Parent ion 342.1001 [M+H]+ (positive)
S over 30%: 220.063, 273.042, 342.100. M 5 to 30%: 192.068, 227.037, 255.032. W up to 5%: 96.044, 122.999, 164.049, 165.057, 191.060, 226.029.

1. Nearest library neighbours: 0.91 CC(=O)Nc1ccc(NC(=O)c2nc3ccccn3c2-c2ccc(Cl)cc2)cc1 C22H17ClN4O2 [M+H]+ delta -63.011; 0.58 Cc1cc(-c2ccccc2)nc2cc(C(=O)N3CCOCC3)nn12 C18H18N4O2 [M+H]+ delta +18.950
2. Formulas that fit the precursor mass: C13H21F2NO3S2 (-0.8 ppm), C18H16ClN3O2 (-0.8 ppm), C11H21ClF4NO2P (-1.9 ppm), C12H21Cl2F4NO (-2.4 ppm); 34 CHNOPSFCl formulas within 5 ppm
3. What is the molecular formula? C18H16ClN3O2
4. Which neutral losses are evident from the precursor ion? C4H9NO (morpholine) to 255.032
5. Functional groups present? amide; benzene ring; pyridine; morpholine; imidazole; aryl chloride
6. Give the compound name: 4-[3-(4-CHLOROPHENYL)IMIDAZO[1,2-A]PYRIDINE-2-CARBONYL]MORPHOLINE
7. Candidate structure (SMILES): O=C(c1nc2ccccn2c1-c1ccc(Cl)cc1)N1CCOCC1
8. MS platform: Orbitrap ID-X, MSn scans merged into one pseudo-MS2
9. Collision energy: stepped or merged NCE 20/30/40/60
